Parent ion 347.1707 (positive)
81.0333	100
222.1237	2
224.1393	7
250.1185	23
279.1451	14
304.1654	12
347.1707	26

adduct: [M+H]+
neutral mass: 346.1641
candidate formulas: C12H23ClN8O2 (+0.5 ppm), C19H29Cl2F (+1.1 ppm), C17H22N4O4 (-2.0 ppm); 28 CHNOPSFCl formulas within 5 ppm
formula: C17H22N4O4
name: 3-[(3-CYCLOPROPYL-1,2,4-OXADIAZOL-5-YL)METHOXY]-N-[(FURAN-2-YL)METHYL]PIPERIDINE-1-CARBOXAMIDE
smiles: O=C(NCc1ccco1)N1CCCC(OCc2nc(C3CC3)no2)C1
instrument: Orbitrap ID-X
collision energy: NCE 15%
